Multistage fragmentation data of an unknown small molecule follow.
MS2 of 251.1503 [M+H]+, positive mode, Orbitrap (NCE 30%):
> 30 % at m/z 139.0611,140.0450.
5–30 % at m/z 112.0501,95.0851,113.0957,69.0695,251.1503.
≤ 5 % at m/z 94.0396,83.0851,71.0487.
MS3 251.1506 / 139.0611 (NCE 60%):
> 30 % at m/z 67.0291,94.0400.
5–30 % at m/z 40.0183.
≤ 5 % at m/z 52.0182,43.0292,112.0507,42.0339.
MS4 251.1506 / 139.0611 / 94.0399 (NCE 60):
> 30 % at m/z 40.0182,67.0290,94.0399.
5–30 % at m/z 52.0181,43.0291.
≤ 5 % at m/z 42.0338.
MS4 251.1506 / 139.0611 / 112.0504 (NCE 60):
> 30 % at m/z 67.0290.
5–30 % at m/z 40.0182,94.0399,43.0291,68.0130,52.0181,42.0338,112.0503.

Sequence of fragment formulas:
C12H19N4O2+, minus C7H12O gives C5H7N4O+, minus CH3NO gives C4H4N3+
C12H19N4O2+, minus C7H12O gives C5H7N4O+, minus CHN gives C4H6N3O+
FORMULA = C12H18N4O2
SMILES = CCC1(NC(=O)c2nccnc2N)CCOCC1
